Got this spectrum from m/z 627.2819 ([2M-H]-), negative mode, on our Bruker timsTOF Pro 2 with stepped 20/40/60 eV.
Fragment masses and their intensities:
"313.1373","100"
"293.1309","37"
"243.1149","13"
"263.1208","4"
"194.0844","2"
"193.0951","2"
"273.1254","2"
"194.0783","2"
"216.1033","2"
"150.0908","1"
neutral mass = 314.1442
formula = C15H20F2N2O3
rdbe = 6
smiles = CC(C)Cc1cc(C(=O)N2CC(F)(F)CC2CO)cc(O)n1
